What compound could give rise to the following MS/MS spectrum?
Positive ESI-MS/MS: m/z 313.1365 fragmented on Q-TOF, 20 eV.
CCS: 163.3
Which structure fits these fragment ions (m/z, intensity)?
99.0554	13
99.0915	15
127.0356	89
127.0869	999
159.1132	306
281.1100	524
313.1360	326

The [M+H]+ assignment implies a neutral mass of 313.1365 - 1.0073 = 312.1292 Da.
10 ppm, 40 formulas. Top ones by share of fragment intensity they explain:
C10H24N4O3S2 +0.8 ppm, 95%
C15H18F2N2O3 +2.2 ppm, 100%
C9H20N4O8 +3.6 ppm, 95%
C8H15F3N8O2 +7.1 ppm, 73%
Selected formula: C15H18F2N2O3 (error +2.2 ppm, RDBE 7).
Explaining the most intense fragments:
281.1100 C14H15F2N2O2+, loss of methanol (CH4O)
159.1132 C7H15N2O2+, loss of C8H4F2O
127.0869 C6H11N2O+, loss of C9H8F2O2
127.0356 C7H5F2+, loss of C8H14N2O3
Substructures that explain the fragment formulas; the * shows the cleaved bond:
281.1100 *C(=O)N1CCCN(C(=O)Cc2cc(F)ccc2F)CC1
159.1132 *N1CCCN(C(=O)OC)CC1
127.0356 *Cc1cc(F)ccc1F
Structure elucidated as COC(=O)N1CCCN(C(=O)Cc2cc(F)ccc2F)CC1; its formula is C15H18F2N2O3.
